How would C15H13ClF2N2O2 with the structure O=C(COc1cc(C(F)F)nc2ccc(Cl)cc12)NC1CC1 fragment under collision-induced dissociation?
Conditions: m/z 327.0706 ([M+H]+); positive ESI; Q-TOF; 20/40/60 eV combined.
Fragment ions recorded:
70.065 ... 16.7 (C4H8N+) | 98.061 ... 20.2 (C5H8NO+) | 162.011 ... 15.9 | 210.012 ... 28.1 (C10H6ClFNO+) | 230.018 ... 100.0 (C10H7ClF2NO+) | 327.071 ... 74.9 (C15H14ClF2N2O2+)
